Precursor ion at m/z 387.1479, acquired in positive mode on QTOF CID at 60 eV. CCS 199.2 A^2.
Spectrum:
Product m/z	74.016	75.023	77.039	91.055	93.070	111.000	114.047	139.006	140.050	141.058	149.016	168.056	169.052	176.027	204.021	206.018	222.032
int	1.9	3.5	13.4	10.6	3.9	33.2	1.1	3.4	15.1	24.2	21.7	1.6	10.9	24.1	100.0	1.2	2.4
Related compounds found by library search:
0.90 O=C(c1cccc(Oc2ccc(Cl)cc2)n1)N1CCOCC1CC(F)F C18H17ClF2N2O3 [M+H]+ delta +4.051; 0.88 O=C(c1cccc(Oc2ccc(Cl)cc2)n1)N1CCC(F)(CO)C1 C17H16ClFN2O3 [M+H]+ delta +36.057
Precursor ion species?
[M+H]+
What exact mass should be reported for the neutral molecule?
386.1397
Which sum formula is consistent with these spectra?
C21H23ClN2O3
Top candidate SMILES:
C1CC2(CC(OCC)C2)CN1C(=O)c1cccc(Oc2ccc(Cl)cc2)n1
